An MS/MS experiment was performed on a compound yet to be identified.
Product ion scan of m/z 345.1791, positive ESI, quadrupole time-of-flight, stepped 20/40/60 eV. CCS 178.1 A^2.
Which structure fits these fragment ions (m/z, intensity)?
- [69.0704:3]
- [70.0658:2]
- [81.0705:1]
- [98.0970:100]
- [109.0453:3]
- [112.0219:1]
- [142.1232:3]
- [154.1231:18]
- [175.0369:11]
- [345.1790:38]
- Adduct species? [M+H]+
- Formula: C17H23F3N2O2
- 2D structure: CCC(=O)N1CCC(NCc2cccc(OC(F)(F)F)c2)C(C)C1
